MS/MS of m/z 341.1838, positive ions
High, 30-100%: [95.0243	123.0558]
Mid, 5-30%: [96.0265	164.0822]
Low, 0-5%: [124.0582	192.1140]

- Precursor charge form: [M+H]+
- Possible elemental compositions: C20H27ClF2 (-1.2 ppm), C16H20N8O (+1.5 ppm), C14H25N6O2P (-3.3 ppm); 41 CHNOPSFCl formulas within 10 ppm
- Which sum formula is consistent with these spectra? C16H20N8O
- Calculated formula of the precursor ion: C16H21N8O+
- Assign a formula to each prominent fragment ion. 192.1140 C10H14N3O+, 164.0822 C8H10N3O+, 123.0558 C6H7N2O+, 95.0243 C4H3N2O+
- Functional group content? amide, piperazine, pyrazole
- SMILES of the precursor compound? C(=O)(c1cnn(CC)c1)N1CCN(c2cncc3nc(C)nn23)CC1
- Instrument: Bruker timsTOF Pro 2
- CE: 60 eV
- CCS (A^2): 186.6
